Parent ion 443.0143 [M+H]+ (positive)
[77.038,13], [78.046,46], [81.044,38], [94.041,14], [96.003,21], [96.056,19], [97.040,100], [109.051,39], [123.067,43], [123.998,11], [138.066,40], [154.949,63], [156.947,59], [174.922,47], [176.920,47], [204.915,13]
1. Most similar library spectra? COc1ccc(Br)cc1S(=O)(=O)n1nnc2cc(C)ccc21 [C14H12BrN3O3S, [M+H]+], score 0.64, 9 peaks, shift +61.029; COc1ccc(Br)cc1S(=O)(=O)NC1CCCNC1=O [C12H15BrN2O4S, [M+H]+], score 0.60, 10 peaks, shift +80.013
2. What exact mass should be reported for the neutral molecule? 442.0059
3. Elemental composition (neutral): C14H15BrN6O4S
4. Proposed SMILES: COc1ccc(Br)cc1S(=O)(=O)Nc1nnn(Cc2noc(C)n2)c1C
5. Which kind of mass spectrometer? Bruker timsTOF Pro 2
6. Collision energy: 60 eV
7. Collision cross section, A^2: 191.0
